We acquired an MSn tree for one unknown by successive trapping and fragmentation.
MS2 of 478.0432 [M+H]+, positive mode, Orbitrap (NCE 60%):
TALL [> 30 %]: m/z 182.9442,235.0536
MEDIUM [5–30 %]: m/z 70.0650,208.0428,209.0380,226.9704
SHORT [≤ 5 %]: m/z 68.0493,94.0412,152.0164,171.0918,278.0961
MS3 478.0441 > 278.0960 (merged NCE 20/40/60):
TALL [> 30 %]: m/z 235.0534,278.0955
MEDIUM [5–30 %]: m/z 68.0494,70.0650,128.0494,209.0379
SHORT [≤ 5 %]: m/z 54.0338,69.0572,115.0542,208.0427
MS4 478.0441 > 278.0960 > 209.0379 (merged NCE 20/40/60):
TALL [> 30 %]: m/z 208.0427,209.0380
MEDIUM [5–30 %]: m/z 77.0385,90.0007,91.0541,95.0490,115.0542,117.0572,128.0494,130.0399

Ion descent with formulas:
C20H21BrN3O4S+ -(C7H5BrO2)-> C13H16N3O2S+ -(C4H7N)-> C9H9N2O2S+
Q: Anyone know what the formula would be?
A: C20H20BrN3O4S
Q: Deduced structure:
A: O=C(OCCN1CCN(C2=NS(=O)(=O)c3ccccc32)CC1)c1ccccc1Br
